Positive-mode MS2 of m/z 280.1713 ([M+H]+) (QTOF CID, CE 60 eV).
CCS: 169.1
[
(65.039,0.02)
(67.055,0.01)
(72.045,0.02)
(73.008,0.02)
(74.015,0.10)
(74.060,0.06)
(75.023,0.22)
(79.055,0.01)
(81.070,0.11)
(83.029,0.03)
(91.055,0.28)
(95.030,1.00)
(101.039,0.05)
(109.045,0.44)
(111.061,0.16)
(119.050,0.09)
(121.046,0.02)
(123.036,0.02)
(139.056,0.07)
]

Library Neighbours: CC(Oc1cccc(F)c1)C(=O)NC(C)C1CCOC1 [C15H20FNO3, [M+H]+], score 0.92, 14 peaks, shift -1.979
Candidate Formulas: C16H22FNO2 (+2.0 ppm), C11H23ClFN5 (+5.1 ppm), C16H25NOS (-6.0 ppm), C11H25N3O3S (+8.5 ppm); 9 CHNOPSFCl formulas within 10 ppm
Formula: C16H22FNO2
Fragments: 111.061 C7H8F+; 109.045 C7H6F+; 95.030 C6H4F+; 91.055 C7H7+; 75.023 C6H3+
Diagnostic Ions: 109.045 = fluorobenzyl
Name: 2-(4-fluorophenoxy)-N-(2-methylcyclohexyl)propanamide
Smiles: C1CCC(NC(=O)C(C)Oc2ccc(F)cc2)C(C)C1
